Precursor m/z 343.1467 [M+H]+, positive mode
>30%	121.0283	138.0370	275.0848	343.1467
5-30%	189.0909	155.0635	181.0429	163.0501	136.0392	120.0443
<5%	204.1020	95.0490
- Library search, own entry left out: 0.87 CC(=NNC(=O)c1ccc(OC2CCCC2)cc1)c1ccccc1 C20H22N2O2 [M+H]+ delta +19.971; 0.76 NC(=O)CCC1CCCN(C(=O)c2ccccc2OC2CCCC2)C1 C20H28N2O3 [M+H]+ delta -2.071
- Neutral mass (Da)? 342.1402
- Which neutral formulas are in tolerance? C19H22N2O2S (-2.3 ppm), C27H18 (-4.2 ppm), C12H27N2O5PS (+4.7 ppm); 34 CHNOPSFCl formulas within 5 ppm
- Which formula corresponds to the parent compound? C19H22N2O2S
- Please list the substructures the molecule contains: amide, benzene ring, thiophene
- Proposed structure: CCc1ccc(C=NNC(=O)c2ccc(OC3CCCC3)cc2)s1
- Instrument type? Orbitrap ID-X
- Which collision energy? NCE 30
